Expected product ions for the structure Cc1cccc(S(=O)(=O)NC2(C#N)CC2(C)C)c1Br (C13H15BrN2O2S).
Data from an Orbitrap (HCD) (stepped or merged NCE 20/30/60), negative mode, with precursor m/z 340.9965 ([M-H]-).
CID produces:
78.9184:100 142.8805:28 232.9273:77 236.9960:2 313.9849:4 340.9961:33
